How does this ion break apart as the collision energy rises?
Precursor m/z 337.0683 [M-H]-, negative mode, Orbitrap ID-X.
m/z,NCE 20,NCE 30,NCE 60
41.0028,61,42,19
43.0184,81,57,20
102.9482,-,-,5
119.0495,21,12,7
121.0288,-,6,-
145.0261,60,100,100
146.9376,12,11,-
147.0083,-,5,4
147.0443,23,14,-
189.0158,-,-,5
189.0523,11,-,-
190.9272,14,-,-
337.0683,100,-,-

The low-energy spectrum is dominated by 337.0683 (C17H12F3O4-), the high-energy spectrum by 145.0261 (C7H4F3-).
Question: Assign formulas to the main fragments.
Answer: 147.0443 C9H7O2-, 145.0261 C7H4F3-, 119.0495 C8H7O-, 43.0184 C2H3O-, 41.0028 C2HO-
Question: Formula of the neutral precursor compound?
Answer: C17H13F3O4
Question: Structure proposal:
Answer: c1cccc(C(=O)O)c1C(=O)OC(C)c1ccccc1C(F)(F)F
Question: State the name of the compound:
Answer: 2-((1-(2-(trifluoromethyl)phenyl)ethoxy)carbonyl)benzoic acid
